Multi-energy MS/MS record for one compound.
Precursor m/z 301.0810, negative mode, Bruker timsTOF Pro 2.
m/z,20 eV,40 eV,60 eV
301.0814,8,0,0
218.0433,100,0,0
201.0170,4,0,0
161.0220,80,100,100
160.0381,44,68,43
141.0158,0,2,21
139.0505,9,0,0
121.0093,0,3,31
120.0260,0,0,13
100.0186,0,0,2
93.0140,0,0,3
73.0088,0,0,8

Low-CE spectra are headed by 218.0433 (C9H7F3NO2-); high-CE spectra are headed by 161.0220 (C7H4F3O-).
- What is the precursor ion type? [M-H]-
- Fragment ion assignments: 218.0433 C9H7F3NO2-; 161.0220 C7H4F3O-; 141.0158 C7H3F2O-; 121.0093 C7H2FO-
- Which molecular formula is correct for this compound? C13H13F3N2O3
- Give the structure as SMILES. c1(OCC(=O)NC(=O)NC2CC2)cccc(C(F)(F)F)c1
